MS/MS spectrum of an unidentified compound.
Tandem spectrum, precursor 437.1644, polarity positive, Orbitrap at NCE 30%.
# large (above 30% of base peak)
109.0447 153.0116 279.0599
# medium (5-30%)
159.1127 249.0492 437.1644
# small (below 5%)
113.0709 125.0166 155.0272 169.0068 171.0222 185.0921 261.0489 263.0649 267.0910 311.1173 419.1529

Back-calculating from [M+H]+, 437.1644 - 1.0073 yields a neutral mass of 436.1571 Da.
Taking C20H25FN4O4S from the 108 candidates at 5 ppm (-2.1 ppm error, RDBE 10).
Consistent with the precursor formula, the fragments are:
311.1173 C13H19N4O3S+, loss of C7H7FO
279.0599 C13H12FN2O2S+, loss of C7H14N2O2
263.0649 C13H12FN2OS+, loss of C7H14N2O3
249.0492 C12H10FN2OS+, loss of C8H16N2O3
159.1127 C7H15N2O2+, loss of C13H11FN2O2S
153.0116 C6H5N2OS+, loss of C14H21FN2O3
109.0447 C7H6F+, loss of C13H20N4O4S; fluorobenzyl
Fragments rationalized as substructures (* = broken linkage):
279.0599 *C(=O)CSc1ncc(CO)n1Cc1ccc(F)cc1
263.0649 *Cc1cnc(SCC(*)=O)n1Cc1ccc(F)cc1
249.0492 *CSc1ncc(CO)n1Cc1ccc(F)cc1
159.1127 *N1CCN(C(=O)OCC)CC1
Taken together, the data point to CCOC(=O)N1CCN(C(=O)CSc2ncc(CO)n2Cc2ccc(F)cc2)CC1 (C20H25FN4O4S).
